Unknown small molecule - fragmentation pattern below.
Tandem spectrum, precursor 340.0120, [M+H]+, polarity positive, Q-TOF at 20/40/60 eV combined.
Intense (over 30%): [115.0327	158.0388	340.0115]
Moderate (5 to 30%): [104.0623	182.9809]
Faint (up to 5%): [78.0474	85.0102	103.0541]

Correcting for [M+H]+, the parent compound comes out at 340.0120 - 1.0073 = 339.0047 Da.
The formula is C13H14BrN3OS (+1.9 ppm, RDBE 8).
Interpreting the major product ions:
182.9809 C8H8Br+, loss of C5H7N3OS
158.0388 C5H8N3OS+, loss of C8H7Br
115.0327 C4H7N2S+, loss of C9H8BrNO
104.0623 C8H8+, loss of C5H7BrN3OS
78.0474 C6H6+, loss of C7H9BrN3OS
Assign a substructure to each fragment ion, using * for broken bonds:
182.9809 *C(C)c1ccc(Br)cc1
158.0388 *NC(=O)c1snnc1CC
115.0327 *c1snnc1CC
104.0623 *c1ccc(C(*)C)cc1
Formula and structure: C13H14BrN3OS; n1nc(CC)c(C(=O)NC(C)c2ccc(Br)cc2)s1
Closely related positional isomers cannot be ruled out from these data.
